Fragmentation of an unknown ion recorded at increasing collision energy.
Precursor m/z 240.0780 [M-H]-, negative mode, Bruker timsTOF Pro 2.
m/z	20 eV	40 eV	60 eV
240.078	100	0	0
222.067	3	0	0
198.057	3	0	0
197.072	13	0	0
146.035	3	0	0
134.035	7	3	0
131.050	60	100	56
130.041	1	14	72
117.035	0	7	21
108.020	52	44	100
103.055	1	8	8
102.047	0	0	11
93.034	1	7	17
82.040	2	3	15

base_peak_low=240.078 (C13H10N3O2-); base_peak_high=108.020 (C4H2N3O-)
Question: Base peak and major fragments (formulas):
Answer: 197.072 C12H9N2O-; 131.050 C9H7O-; 130.041 C7H4N3-; 117.035 C8H5O-; 108.020 C4H2N3O-; 102.047 C8H6-; 93.034 C6H5O-; 82.040 C3H4N3-
Question: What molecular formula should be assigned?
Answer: C13H11N3O2
Question: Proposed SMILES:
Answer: O=C(Nc1cc[nH]n1)C1=Cc2ccccc2OC1
Question: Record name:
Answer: N-(1H-pyrazol-3-yl)-2H-chromene-3-carboxamide
